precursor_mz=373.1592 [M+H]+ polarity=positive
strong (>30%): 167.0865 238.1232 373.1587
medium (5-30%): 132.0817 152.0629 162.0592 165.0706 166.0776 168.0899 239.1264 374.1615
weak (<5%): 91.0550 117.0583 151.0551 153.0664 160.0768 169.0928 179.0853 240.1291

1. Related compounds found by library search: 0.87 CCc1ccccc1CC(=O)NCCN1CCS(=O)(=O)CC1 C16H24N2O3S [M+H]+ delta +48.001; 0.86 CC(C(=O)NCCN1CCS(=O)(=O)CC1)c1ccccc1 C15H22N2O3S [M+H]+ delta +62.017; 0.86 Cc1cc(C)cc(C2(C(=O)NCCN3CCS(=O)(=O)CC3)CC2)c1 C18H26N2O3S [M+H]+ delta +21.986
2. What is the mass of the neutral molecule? 372.1508
3. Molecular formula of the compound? C20H24N2O3S
4. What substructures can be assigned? amide, sulfone, tertiary amine, benzene ring
5. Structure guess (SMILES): O=C(NCCN1CCS(=O)(=O)CC1)C(c1ccccc1)c1ccccc1
6. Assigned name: N-[2-(1,1-dioxo-1lambda6-thiomorpholin-4-yl)ethyl]-2,2-diphenylacetamide
7. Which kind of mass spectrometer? Bruker timsTOF Pro 2
8. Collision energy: stepped 20/40/60 eV
9. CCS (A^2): 192.3
